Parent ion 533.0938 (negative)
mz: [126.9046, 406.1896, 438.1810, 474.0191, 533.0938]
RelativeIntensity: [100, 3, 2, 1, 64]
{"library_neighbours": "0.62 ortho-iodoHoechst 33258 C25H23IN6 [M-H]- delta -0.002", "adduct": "[M-H]-", "neutral_mass": "534.1029", "formula": "C25H23IN6", "precursor_ion": "C25H22IN6-", "fragments": "126.9046 I-", "name": "meta-iodoHoechst 33258", "smiles": "CN1CCN(c2ccc3nc(-c4ccc5nc(-c6cccc(I)c6)[nH]c5c4)[nH]c3c2)CC1", "instrument": "Orbitrap ID-X", "collision_energy": "NCE 20/60 merged"}
